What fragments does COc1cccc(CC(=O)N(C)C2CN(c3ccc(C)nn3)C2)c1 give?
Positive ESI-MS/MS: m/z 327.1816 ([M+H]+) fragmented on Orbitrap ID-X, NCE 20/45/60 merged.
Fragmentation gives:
[327.1814,100%] C18H23N4O2+
[148.0866,94%] C8H10N3+
[121.0645,8%] C8H9O+
[44.0493,8%] C2H6N+
[121.0756,6%] C7H9N2+
[88.0753,6%]
[179.1291,5%] C9H15N4+
[70.0648,5%] C4H8N+
[122.0709,5%] C6H8N3+
[93.0444,4%] C5H5N2+
[80.0491,4%] C5H6N+
[95.0600,3%] C5H7N2+
[240.1131,3%]
[107.0600,3%] C6H7N2+
[136.0866,3%] C7H10N3+
[133.0631,3%] C7H7N3+
[213.1022,2%] C13H13N2O+
